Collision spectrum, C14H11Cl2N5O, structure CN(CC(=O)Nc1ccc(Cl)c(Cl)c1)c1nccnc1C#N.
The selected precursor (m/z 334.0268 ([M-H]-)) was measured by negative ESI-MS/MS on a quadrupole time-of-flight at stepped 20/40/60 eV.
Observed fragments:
s (over 30%) at m/z 132.044 [C8H6NO-] 133.052 [C6H5N4-] 159.973 [C6H4Cl2N-] 307.016 [C13H9Cl2N4O-] 334.028 [C14H10Cl2N5O-].
m (5 to 30%) at m/z 104.025 [C5H2N3-] 279.021 [C12H9Cl2N4-] 291.992 [C12H6Cl2N4O-].
w (up to 5%) at m/z 105.033 106.040 [C5H4N3-] 117.020 [C5HN4-].
Ion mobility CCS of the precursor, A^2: 175.8
